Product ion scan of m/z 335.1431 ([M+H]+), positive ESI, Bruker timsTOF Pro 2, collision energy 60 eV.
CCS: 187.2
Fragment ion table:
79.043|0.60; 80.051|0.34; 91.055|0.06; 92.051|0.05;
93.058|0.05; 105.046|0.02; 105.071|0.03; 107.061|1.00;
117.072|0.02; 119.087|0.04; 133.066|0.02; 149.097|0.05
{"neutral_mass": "334.1351", "precursor_ion": "C17H23N2O3S+", "fragments": "107.061 C6H7N2+, 93.058 C6H7N+, 91.055 C7H7+, 80.051 C5H6N+, 79.043 C5H5N+", "diagnostic_ions": "91.055 = benzyl/tropylium", "formula": "C17H22N2O3S", "rdbe": "8", "groups": "methoxy, sulfonamide, benzene ring, pyridine", "smiles": "COc1cc(C)c(S(=O)(=O)NCc2cccnc2)cc1C(C)C"}
